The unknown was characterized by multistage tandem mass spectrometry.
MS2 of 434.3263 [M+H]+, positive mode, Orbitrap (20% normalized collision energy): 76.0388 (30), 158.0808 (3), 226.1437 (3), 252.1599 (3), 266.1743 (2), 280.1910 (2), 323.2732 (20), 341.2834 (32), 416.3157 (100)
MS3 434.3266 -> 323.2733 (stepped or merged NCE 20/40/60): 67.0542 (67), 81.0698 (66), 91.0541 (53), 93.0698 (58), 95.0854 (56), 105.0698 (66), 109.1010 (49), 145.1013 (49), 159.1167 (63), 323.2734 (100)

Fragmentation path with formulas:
C26H44NO4+ -(C2H9NO4)-> C24H35+
formula	C26H43NO4
np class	Terpenoids; Steroids; Cholane steroids
name	Glycolithocholic acid
smiles	CC(CCC(=O)NCC(=O)O)C1CCC2C3CCC4CC(O)CCC4(C)C3CCC12C
reported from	Homo sapiens
